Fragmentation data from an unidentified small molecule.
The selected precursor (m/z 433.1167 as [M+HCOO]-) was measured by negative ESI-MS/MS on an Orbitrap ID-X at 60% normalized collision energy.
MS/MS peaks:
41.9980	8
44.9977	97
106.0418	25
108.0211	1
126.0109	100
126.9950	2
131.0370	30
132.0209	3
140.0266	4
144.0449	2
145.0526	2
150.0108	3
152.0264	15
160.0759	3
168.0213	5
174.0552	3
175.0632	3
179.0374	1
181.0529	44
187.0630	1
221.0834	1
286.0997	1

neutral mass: 388.1190
precursor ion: C21H22ClN2O6-
fragments: 181.0529 C9H10ClN2-; 168.0213 C8H7ClNO-; 140.0266 C7H7ClN-; 44.9977 CHO2-; 41.9980 CNO-
diagnostic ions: 41.9980 = cyanate
formula: C20H21ClN2O4
rdbe: 11
groups: amide; carbamate; benzene ring; aryl chloride
smiles: CCOc1ccc(CC(=O)NCC2CN(c3ccc(Cl)cc3)C(=O)O2)cc1
